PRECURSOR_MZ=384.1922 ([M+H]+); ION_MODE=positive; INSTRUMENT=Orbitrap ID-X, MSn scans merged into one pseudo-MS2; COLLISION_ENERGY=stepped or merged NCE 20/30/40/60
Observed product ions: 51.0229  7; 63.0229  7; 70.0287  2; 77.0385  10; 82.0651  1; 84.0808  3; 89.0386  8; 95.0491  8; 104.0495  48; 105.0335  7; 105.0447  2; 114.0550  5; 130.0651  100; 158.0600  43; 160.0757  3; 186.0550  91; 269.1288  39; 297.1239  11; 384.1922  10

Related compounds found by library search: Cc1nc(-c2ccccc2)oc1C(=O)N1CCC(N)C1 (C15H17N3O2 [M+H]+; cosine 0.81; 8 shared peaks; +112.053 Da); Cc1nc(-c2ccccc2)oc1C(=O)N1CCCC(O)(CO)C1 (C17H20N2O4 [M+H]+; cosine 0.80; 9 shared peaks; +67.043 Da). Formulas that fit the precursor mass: C21H25N3O4 (+1.1 ppm), C22H21N7 (-2.4 ppm), C17H32F2NO2PS (-2.7 ppm), C16H26ClN7O2 (+3.3 ppm), C22H26FN3S (+4.6 ppm); 32 CHNOPSFCl formulas within 5 ppm. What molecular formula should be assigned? C21H25N3O4. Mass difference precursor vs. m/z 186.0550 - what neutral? C10H18N2O2. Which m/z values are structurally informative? 77.0385 = phenyl. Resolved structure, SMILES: Cc1nc(-c2ccccc2)oc1C(=O)N1CCCCC1C(=O)N1CCOCC1.
